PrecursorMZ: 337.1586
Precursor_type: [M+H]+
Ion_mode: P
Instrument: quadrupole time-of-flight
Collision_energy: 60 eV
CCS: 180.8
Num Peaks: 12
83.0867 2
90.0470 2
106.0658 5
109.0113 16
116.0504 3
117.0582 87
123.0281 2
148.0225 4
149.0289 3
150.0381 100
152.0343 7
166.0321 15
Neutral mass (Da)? 336.1508. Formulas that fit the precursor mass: C17H24N2O3S (+1.7 ppm), C15H26FO5P (+3.4 ppm), C15H21FN6S (-5.7 ppm); 50 CHNOPSFCl formulas within 10 ppm. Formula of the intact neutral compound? C17H24N2O3S. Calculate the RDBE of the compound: 7. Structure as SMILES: CC(C)C(C)(O)CNC(=O)CCN1C(=O)CSc2ccccc21.
